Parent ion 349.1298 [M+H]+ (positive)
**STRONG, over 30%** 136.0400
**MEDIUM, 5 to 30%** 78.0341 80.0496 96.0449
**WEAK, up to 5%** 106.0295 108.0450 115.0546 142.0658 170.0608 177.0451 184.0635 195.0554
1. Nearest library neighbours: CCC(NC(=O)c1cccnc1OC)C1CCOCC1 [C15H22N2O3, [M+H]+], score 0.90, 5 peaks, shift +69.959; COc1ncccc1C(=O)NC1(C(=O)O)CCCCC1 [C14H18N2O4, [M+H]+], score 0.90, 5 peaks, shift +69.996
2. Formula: C19H16N4O3
3. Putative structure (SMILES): COc1ncccc1C(=O)Nc1cccc(C(=O)Nc2ccccn2)c1
4. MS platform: Bruker timsTOF Pro 2
5. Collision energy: 60 eV
6. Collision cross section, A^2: 192.9
